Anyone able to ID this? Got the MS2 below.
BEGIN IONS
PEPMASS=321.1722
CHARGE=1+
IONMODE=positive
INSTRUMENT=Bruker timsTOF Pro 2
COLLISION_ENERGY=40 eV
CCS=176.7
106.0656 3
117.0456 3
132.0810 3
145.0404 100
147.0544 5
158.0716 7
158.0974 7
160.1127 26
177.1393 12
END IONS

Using [M+H]+, the arithmetic 321.1722 - 1.0073 gives 320.1649 Da for M.
How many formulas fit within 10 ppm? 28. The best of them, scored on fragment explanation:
C16H21FN4O2 +0.2 ppm, 97%
C17H25N2O2P -1.4 ppm, 93%
C19H20N4O +3.8 ppm, 97%
C16H24N4OS -6.7 ppm, 97%
Parsimony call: C19H20N4O (+3.8 ppm, RDBE 12) beats C16H21FN4O2, which covers the fragments equally but needs more heteroatom kinds.
Going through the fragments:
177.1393 C11H17N2+, loss of C8H4N2O
160.1127 C11H14N+, loss of C8H7N3O
158.0974 C11H12N+, loss of C8H9N3O
158.0716 C9H8N3+, loss of C10H13NO
147.0544 C8H7N2O+, loss of C11H14N2
145.0404 C8H5N2O+, loss of C11H16N2
106.0656 C7H8N+, loss of C12H13N3O
Taken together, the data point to O=C(NCC1CCN(c2ccccc2)C1)c1c[nH]c2cccnc12 (C19H20N4O).
